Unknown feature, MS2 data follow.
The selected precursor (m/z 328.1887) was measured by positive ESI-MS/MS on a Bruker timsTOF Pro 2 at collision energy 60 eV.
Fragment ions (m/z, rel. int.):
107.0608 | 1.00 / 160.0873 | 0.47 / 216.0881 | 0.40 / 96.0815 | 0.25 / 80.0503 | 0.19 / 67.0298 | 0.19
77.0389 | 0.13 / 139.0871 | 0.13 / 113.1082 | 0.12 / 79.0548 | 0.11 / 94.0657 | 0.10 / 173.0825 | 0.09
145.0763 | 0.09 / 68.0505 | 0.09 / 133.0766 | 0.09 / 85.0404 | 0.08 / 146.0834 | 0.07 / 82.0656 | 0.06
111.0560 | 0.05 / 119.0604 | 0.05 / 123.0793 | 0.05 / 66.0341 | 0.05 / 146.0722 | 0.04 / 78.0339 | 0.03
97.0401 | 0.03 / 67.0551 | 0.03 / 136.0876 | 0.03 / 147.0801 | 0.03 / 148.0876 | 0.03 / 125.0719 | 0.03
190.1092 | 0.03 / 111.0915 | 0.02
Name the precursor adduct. [M+H]+. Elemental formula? C16H21N7O. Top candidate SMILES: C1C2CCC(CN2)N1C(=O)Nc1ccnn1-c1nc(C)cc(C)n1.
